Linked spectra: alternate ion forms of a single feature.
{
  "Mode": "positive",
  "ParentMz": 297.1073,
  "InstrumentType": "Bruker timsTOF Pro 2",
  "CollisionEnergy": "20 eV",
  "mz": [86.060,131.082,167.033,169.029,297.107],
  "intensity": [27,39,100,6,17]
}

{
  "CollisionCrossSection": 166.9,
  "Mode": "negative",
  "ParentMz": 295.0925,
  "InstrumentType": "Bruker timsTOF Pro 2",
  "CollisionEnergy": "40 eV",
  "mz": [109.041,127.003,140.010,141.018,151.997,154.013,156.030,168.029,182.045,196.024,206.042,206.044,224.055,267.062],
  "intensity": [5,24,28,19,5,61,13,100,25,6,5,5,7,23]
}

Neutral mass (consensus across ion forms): 296.1000 from 297.1073 as [M+H]+; 296.0998 from 295.0925 as [M-H]-
{"formula": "C14H17FN2O2S", "fragments": "from the [M+H]+ precursor, 167.033 C9H8FS+; 131.082 C5H11N2O2+; 86.060 C4H8NO+", "smiles": "O=C(NC1CCSc2ccc(F)cc21)C1CC(O)CN1"}
